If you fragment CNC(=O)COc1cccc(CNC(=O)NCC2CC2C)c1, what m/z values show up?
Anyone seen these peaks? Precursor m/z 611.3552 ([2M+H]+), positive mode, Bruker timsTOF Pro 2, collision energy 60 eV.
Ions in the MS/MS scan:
178.087 [100] [C10H12NO2+]
121.065 [25] [C8H9O+]
86.096 [9] [C5H12N+]
221.094 [4] [C11H13N2O3+]
69.070 [4] [C5H9+]
107.050 [3] [C7H7O+]
162.055 [3] [C9H8NO2+]
93.070 [2] [C7H9+]
149.060 [2] [C9H9O2+]
CCS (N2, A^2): 240.1
